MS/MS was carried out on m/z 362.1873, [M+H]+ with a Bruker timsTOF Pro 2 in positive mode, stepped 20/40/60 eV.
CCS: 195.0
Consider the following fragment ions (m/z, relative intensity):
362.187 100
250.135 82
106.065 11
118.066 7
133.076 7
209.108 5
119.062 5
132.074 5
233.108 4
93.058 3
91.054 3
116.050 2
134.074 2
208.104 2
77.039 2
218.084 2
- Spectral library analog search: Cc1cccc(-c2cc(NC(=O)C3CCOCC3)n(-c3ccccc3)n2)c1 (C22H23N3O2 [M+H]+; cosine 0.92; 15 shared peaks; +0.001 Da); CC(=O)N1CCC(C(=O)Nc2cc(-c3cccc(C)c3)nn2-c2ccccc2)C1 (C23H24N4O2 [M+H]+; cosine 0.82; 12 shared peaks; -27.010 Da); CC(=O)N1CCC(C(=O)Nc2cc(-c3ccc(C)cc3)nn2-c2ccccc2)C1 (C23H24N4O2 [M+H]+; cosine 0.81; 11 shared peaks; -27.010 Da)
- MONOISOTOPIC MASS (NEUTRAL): 361.1790
- Formulas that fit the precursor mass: C22H23N3O2 (+2.8 ppm), C14H24F5N3O2 (+3.2 ppm), C14H27N5O4S (+4.6 ppm), C11H29ClFN7OS (-7.4 ppm), C15H28FN5S2 (+8.3 ppm); 57 CHNOPSFCl formulas within 10 ppm
- Give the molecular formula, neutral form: C22H23N3O2
- Annotate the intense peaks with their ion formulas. 250.135 C16H16N3+, 233.108 C16H13N2+, 93.058 C6H7N+
- Diagnostic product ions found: 77.039 = phenyl
- Resolved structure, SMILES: Cc1ccc(-c2cc(NC(=O)C3CCOCC3)n(-c3ccccc3)n2)cc1
